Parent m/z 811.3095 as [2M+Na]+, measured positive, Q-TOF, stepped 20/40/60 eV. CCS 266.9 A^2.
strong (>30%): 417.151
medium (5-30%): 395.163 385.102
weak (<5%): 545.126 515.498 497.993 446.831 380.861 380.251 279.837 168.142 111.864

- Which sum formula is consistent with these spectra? C19H21F3N4O2
- Index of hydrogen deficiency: 10
- Substructures: amide; secondary amine; benzene ring; imidazole; aryl fluoride
- 2D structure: O=C(Cn1cnc2c1CCNC21CCOCC1)NCc1c(F)cc(F)cc1F
